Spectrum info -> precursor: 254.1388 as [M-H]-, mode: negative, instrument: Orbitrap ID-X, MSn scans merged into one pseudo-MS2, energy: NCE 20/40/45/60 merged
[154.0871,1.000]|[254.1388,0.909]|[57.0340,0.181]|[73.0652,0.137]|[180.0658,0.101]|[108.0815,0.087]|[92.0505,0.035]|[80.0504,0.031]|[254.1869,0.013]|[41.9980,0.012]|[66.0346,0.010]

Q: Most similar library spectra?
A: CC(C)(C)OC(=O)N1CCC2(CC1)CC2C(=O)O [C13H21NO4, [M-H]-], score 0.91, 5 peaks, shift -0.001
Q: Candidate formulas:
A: C7H22N5O3P (+0.2 ppm), C8H22ClN5O2 (-0.5 ppm), C13H21NO4 (-3.8 ppm); 5 CHNOPSFCl formulas within 5 ppm
Q: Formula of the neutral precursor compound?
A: C13H21NO4
Q: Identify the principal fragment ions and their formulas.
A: 154.0871 C8H12NO2-; 73.0652 C4H9O-; 57.0340 C3H5O-
Q: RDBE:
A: 4
Q: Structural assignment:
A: CC(C)(C)OC(=O)N1CC2C(C1C(=O)O)C2(C)C
